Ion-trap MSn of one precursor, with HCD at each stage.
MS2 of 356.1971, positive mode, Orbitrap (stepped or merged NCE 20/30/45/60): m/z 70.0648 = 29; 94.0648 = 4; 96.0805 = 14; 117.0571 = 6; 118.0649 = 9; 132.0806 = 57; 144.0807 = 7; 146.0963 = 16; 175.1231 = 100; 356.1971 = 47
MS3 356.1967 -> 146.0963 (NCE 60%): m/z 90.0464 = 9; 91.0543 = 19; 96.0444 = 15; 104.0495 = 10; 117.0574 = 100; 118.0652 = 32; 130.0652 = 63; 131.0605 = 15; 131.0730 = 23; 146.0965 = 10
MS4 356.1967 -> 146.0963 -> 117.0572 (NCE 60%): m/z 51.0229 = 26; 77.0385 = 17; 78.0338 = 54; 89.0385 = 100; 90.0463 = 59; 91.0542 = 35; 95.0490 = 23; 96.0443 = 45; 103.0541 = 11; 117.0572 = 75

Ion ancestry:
C20H26N3O3+ -(C10H14N2O3)-> C10H12N+ -(C2H5)-> C8H7N+
Q: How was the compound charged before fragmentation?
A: [M+H]+
Q: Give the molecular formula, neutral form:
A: C20H25N3O3
Q: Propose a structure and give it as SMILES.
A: COc1ccc(NC(=O)CN2CCC(c3ccccn3)CC2)cc1OC
